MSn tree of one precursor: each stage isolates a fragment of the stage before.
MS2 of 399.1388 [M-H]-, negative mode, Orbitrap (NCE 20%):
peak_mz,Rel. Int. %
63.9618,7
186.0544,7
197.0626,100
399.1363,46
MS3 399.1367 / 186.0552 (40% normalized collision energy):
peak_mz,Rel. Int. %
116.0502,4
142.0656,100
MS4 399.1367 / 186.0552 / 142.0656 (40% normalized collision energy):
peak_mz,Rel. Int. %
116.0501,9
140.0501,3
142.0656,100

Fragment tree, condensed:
C21H23N2O4S-, minus C10H15NO2S gives C11H8NO2-, minus CO2 gives C10H8N-
formula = C21H24N2O4S
smiles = Cc1cc(C)c(C)c(S(=O)(=O)NC(Cc2c[nH]c3ccccc23)C(=O)O)c1C
